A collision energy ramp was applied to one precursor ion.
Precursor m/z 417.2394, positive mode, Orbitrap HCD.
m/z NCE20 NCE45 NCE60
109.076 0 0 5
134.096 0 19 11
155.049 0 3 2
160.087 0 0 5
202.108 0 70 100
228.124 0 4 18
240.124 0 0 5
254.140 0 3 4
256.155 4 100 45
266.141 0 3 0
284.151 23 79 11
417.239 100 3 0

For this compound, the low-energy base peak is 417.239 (C24H29N6O+) and the high-energy base peak is 202.108 (C10H12N5+).
- How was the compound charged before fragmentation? [M+H]+
- What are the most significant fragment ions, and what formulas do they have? 284.151 C15H18N5O+; 256.155 C14H18N5+; 228.124 C12H14N5+; 202.108 C10H12N5+; 134.096 C9H12N+
- Give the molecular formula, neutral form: C24H28N6O
- Compound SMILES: c1c(C)nn(-c2ccnc(N3CCC(C(=O)N4CCc5ccccc5C4)CC3)n2)c1C
- Name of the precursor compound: 2-{1-[4-(3,5-DIMETHYL-1H-PYRAZOL-1-YL)PYRIMIDIN-2-YL]PIPERIDINE-4-CARBONYL}-1,2,3,4-TETRAHYDROISOQUINOLINE
